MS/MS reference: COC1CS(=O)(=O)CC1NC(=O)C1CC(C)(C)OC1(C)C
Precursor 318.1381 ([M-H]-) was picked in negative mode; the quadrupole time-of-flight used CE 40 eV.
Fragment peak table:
Dominant (> 30 %) at m/z 170.119	222.151	238.144.
Intermediate (5–30 %) at m/z 68.051	84.046	112.077	164.109	256.100.
Ion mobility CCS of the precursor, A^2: 176.1
